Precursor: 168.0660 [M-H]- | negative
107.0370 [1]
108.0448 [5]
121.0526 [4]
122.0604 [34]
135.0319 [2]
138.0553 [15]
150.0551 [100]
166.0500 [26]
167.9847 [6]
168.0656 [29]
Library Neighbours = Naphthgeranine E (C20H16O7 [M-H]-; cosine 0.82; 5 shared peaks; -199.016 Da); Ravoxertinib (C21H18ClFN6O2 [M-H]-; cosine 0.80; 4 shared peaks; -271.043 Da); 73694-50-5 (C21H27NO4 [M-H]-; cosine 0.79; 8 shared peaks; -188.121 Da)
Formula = C8H11NO3
Precursor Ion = C8H10NO3-
Rdbe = 4
Np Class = Alkaloids / Nicotinic acid alkaloids
Name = pyridoxine
Smiles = Cc1ncc(CO)c(CO)c1O
Reported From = Homo sapiens, Escherichia coli
Instrument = Orbitrap ID-X
Collision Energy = NCE 20%
